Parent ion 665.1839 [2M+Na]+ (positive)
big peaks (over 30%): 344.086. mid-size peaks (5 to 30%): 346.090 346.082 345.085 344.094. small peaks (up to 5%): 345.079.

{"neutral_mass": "321.0970", "formula": "C15H19N3OS2", "instrument": "Bruker timsTOF Pro 2", "collision_energy": "40 eV", "ccs": "246.4"}
